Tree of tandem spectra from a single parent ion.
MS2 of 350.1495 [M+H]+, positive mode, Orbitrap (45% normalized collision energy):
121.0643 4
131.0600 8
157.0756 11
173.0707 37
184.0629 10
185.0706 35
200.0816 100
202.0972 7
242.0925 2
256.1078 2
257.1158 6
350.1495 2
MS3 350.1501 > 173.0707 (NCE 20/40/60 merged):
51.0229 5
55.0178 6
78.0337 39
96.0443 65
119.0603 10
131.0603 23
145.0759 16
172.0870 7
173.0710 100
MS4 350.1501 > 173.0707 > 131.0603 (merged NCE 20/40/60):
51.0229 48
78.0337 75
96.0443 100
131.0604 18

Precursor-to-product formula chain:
C20H20N3O3+ -(C10H11NO2)-> C10H9N2O+ -(C2H2O)-> C8H7N2+
Formula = C20H19N3O3
Smiles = CC(Oc1ccccc1)C(=O)N1CCc2nc3ccccn3c(=O)c2C1
